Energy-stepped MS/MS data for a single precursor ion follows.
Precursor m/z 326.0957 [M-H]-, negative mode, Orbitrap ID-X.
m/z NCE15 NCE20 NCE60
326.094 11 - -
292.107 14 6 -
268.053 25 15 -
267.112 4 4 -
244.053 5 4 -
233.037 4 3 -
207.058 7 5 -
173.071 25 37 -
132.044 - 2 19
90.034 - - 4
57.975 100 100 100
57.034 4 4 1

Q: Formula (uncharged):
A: C17H17N3O2S
Q: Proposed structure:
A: CC1=C(C(=O)Nc2ccccc2)C(c2ccc(C)o2)NC(=S)N1
